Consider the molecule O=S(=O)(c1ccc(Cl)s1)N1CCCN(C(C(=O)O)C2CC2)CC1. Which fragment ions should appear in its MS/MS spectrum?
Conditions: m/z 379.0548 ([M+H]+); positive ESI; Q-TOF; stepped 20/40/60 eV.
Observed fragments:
<mass>379.056 333.050 293.019 281.018 180.918 163.054 152.131 151.123 111.092 110.097 99.092 99.044 98.084 97.077 82.065 70.065 68.050</mass>
<i>1.00 0.45 0.06 0.27 0.07 0.14 0.05 0.04 0.05 0.03 0.12 0.09 0.08 0.03 0.07 0.04 0.03</i>
CCS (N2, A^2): 179.4
